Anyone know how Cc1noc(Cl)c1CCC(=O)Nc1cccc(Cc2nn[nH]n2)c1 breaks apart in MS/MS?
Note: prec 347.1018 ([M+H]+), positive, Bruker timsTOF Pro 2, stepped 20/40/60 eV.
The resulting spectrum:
major (above 30% of base peak): [130.065 131.067 143.073 144.081 172.078 213.103 249.079 277.074 347.101]
moderate (5-30%): [158.061 185.108]
CCS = 170.8
